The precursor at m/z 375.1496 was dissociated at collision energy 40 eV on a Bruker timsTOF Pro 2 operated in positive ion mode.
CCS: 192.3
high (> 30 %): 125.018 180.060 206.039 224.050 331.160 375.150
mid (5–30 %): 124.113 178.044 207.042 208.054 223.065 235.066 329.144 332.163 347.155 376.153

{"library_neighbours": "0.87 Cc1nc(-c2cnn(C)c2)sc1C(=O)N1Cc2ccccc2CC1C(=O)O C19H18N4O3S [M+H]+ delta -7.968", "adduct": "[M+H]+", "neutral_mass": "374.1413", "formula": "C18H22N4O3S", "precursor_ion": "C18H23N4O3S+", "fragments": "331.160 C17H23N4OS+; 206.039 C9H8N3OS+; 180.060 C8H10N3S+", "smiles": "Cc1nc(-c2cnn(C)c2)sc1C(=O)N1C(C(=O)O)CC2CCCCC21"}
